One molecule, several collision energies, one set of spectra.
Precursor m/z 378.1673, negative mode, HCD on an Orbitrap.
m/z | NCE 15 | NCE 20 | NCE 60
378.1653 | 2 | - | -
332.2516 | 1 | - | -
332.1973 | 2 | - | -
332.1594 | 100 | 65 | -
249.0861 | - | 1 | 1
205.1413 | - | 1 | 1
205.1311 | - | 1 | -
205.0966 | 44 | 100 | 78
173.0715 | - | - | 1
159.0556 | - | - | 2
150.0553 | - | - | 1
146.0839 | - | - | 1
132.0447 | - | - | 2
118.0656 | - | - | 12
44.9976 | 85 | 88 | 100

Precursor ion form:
[M+HCOO]-
Which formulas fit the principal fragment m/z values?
118.0656 C8H8N-, 44.9976 CHO2-
Anyone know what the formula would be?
C17H23N3O4
Annotated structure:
COC(=O)N1CCc2ccc(NC(=O)NC3CCOCC3)cc2C1
